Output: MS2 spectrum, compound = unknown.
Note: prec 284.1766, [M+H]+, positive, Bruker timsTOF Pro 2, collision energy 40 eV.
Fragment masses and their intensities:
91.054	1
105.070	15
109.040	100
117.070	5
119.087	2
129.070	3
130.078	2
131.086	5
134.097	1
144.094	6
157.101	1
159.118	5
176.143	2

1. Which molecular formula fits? C17H21N3O
2. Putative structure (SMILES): CC1CC(c2ccccc2C)CN1C(=O)c1cc(C)n[nH]1
